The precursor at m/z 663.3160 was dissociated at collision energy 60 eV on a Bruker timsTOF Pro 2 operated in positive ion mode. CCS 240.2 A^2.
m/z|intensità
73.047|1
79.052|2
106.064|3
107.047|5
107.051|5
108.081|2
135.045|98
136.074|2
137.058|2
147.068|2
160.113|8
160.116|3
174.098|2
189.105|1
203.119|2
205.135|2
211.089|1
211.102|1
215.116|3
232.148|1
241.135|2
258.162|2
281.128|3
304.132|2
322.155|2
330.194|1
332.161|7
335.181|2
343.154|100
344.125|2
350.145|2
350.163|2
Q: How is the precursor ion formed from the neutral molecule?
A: [2M+Na]+
Q: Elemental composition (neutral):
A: C19H20N4O
Q: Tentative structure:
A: C1C(n2cccn2)CCCN1C(=O)Cc1cccc2cccnc12
Q: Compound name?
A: 1-[3-(1H-pyrazol-1-yl)piperidin-1-yl]-2-(quinolin-8-yl)ethan-1-one
